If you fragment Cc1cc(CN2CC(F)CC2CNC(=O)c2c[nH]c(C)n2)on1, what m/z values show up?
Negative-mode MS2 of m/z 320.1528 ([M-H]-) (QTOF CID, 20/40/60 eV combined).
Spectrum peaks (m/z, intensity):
strong (>30%): 320.154 [C15H19FN5O2-] 225.116 [C10H14FN4O-] 205.109 [C10H13N4O-] 259.120 [C13H15N4O2-]
medium (5-30%): 300.147 [C15H18N5O2-] 124.051 [C5H6N3O-] 81.046 [C4H5N2-] 279.126
CCS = 174.5
